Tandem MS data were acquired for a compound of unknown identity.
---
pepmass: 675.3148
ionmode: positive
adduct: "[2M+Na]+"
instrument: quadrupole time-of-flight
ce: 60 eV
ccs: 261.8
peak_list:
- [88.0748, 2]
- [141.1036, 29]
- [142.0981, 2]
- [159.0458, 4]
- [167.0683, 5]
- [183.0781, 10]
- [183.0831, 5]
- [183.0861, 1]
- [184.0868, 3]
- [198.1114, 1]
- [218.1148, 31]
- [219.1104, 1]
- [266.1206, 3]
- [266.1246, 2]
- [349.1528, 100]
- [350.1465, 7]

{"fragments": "349.1528 C19H22N2NaO3+; 218.1148 C11H17NNaO2+; 141.1036 C7H13N2O+", "formula": "C19H22N2O3", "rdbe": "10", "groups": "amide; secondary amine; benzene ring; morpholine", "smiles": "O=C(CC1CNCCO1)NCc1ccccc1Oc1ccccc1"}
